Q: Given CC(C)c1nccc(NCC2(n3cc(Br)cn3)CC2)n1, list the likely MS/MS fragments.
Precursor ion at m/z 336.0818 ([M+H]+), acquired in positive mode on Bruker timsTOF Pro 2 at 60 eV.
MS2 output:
93.0578;182,
94.0661;129,
119.0612;178 C7H7N2+,
121.0766;133 C7H9N2+,
122.0718;386 C6H8N3+,
122.0844;121 C7H10N2+,
123.0798;303 C6H9N3+,
138.1033;510 C7H12N3+,
143.9447;129,
146.9560;999 C3H4BrN2+,
158.9558;324 C4H4BrN2+,
162.1039;122 C9H12N3+
